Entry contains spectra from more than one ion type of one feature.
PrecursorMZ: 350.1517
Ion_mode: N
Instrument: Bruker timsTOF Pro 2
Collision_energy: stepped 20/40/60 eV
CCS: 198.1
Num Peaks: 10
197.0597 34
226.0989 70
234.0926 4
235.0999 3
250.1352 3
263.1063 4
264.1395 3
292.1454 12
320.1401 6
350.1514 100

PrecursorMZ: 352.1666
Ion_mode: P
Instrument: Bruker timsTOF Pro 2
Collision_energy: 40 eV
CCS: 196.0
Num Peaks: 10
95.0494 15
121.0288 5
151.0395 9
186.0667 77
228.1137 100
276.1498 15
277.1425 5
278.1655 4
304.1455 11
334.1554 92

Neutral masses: 351.1590 from 350.1517 as [M-H]-, 351.1593 from 352.1666 as [M+H]+.
formula: C20H21N3O3
fragments: from the [M-H]- precursor, 320.1401 C19H18N3O2-; 292.1454 C18H18N3O-; 226.0989 C13H12N3O-
smiles: CCCc1ccc(-c2cc(NC(=O)c3occ4c3CCOC4)[nH]n2)cc1
name: N-[3-(4-propylphenyl)-1H-pyrazol-5-yl]-4H,6H,7H-furo[3,4-c]pyran-1-carboxamide
